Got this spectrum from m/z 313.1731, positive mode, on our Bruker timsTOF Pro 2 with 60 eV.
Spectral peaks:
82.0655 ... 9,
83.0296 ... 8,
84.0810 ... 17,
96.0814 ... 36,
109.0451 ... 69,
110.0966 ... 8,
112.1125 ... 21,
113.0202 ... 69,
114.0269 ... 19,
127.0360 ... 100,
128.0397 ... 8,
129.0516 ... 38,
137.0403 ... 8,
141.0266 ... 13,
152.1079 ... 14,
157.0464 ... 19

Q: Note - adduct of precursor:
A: [M+H]+
Q: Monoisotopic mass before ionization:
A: 312.1649
Q: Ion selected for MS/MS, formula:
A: C16H23F2N2O2+
Q: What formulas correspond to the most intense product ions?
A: 127.0360 C7H5F2+, 113.0202 C6H3F2+, 109.0451 C7H6F+
Q: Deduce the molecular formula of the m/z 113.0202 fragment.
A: C6H3F2+
Q: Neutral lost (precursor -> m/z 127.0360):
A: C9H18N2O2
Q: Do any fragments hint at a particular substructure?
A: 109.0451 = fluorobenzyl, 84.0810 = tetrahydropyridinium (piperidine type)
Q: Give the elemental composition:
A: C16H22F2N2O2
Q: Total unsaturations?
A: 6
Q: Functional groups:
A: amide; primary amine; benzene ring; piperidine; aryl fluoride
Q: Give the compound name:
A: 1-[3-(1-aminoethyl)piperidin-1-yl]-2-(3,4-difluorophenoxy)propan-1-one
Q: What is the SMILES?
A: C1CCN(C(=O)C(C)Oc2ccc(F)c(F)c2)CC1C(C)N
